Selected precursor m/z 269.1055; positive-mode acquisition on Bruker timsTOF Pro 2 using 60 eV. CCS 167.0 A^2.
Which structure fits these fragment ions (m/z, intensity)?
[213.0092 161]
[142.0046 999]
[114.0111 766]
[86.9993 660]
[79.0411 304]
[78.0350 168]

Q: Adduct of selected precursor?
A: [M+H-NH3]+
Q: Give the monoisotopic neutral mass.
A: 285.1244
Q: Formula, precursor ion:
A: C13H18ClN2O2+
Q: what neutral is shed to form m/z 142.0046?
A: C7H13NO
Q: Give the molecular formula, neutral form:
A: C13H20ClN3O2
Q: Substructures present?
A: amide, aryl chloride
Q: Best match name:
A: 2-[(4-chloro-1-methyl-1H-pyrrol-2-yl)formamido]-2-ethyl-3-methylbutanamide
Q: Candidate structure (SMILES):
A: CCC(NC(=O)c1cc(Cl)cn1C)(C(N)=O)C(C)C
